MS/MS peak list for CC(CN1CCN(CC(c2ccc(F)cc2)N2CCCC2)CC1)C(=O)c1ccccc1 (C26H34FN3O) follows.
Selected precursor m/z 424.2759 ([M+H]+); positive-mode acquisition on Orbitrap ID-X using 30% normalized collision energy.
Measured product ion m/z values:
m/z: 219.1296; 353.2030; 192.1186; 105.0336; 221.1452; 97.0761
Height: 100; 13; 9; 6; 3; 2
